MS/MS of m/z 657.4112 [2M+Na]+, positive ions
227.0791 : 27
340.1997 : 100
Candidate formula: C18H27N3O2. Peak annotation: 340.1997 C18H27N3NaO2+; 227.0791 C11H12N2NaO2+. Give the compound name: 2,4-dimethyl-N-{2-[3-(methylcarbamoyl)phenyl]ethyl}piperidine-1-carboxamide. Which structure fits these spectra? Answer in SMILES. CNC(=O)c1cccc(CCNC(=O)N2CCC(C)CC2C)c1. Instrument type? Bruker timsTOF Pro 2. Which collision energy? stepped 20/40/60 eV. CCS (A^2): 251.7.
